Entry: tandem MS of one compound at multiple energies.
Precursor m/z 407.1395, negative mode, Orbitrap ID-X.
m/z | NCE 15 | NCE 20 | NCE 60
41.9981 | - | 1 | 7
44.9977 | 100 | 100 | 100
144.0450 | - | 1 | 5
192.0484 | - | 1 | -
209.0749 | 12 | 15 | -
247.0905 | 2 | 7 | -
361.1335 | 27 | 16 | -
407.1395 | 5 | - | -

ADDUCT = [M+HCOO]-
FRAGMENTS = 361.1335 C17H21N4O3S-, 209.0749 C10H13N2OS-
FORMULA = C17H22N4O3S
SMILES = CSCc1cccc(CNC(=O)NC2CCOC2c2nc(C)no2)c1
